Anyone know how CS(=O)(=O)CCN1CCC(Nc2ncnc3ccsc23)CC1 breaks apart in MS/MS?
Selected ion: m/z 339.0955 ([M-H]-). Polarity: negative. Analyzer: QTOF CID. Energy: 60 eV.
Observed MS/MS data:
Peak m/z: 233.091,233.086,233.083,202.046,176.028,150.013,149.018,93.001
Height: 9,4,6,6,17,100,43,7
ann: -,C11H13N4S-,-,C10H8N3S-,C8H6N3S-,C6H4N3S-,C7H5N2S-,C2H5O2S-
Ion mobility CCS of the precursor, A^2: 183.6
